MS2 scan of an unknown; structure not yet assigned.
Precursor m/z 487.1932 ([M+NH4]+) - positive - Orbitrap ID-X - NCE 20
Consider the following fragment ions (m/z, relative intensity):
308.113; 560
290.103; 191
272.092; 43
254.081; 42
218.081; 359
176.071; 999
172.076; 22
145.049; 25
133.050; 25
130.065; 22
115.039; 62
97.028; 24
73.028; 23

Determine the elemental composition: C21H27NO11. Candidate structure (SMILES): O=C(O)Cc1cn(C2OCC(O)C(O)C2OC2OC(CO)C(O)C(O)C2O)c2ccccc12.
